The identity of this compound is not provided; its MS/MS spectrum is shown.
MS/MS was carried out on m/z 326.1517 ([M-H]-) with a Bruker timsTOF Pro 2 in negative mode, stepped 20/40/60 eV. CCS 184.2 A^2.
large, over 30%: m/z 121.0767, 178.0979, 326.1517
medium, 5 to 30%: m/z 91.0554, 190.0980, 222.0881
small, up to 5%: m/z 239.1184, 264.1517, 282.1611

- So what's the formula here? C18H21N3O3
- Structure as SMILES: c1(C(=O)N(CCc2ccccc2)CC(=O)O)cnc2n1CCCC2
- Proposed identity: 2-(1-{5H,6H,7H,8H-imidazo[1,2-a]pyridin-3-yl}-N-(2-phenylethyl)formamido)acetic acid
